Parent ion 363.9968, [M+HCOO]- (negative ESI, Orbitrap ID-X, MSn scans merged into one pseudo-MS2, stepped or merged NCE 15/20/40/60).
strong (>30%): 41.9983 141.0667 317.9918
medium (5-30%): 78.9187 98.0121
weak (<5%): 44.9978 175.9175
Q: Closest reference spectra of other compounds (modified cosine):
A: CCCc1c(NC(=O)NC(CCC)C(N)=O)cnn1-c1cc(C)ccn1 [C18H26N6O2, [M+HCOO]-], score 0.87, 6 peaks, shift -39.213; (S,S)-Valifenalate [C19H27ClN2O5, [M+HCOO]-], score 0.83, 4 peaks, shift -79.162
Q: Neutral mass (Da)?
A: 318.9990
Q: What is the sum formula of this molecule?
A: C10H14BrN3O2S
Q: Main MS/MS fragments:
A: 317.9918 C10H13BrN3O2S-; 141.0667 C6H9N2O2-; 98.0121 C3H2N2O2-; 78.9187 Br-; 41.9983 CNO-
Q: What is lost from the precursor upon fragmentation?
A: CH2O2 (formic acid from the adduct) to 317.9918
Q: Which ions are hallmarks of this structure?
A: 78.9187 = bromide; 41.9983 = cyanate
Q: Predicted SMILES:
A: CC(C)C(NC(=O)Nc1cscc1Br)C(N)=O
